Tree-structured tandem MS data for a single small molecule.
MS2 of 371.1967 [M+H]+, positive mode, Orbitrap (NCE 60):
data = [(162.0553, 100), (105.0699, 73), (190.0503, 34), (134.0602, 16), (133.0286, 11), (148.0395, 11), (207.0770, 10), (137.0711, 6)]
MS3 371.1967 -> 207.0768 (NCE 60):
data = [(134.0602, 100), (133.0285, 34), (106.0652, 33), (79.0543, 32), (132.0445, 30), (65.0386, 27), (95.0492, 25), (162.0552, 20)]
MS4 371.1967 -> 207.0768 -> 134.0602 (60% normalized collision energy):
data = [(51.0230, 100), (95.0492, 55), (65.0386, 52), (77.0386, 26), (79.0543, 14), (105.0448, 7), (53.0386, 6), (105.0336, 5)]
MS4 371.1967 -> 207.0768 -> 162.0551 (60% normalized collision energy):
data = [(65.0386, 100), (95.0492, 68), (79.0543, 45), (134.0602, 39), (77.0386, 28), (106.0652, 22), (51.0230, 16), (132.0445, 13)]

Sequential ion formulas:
C21H27N2O4+ -(C11H16O)-> C10H11N2O3+ -(C2H3NO2)-> C8H8NO+
C21H27N2O4+ -(C11H16O)-> C10H11N2O3+ -(CH3NO)-> C9H8NO2+
Question: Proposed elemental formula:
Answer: C21H26N2O4
Question: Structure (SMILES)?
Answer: OC(CNC(C)(C)Cc1ccccc1C)c1ccc(O)c2c1OCC(=O)N2
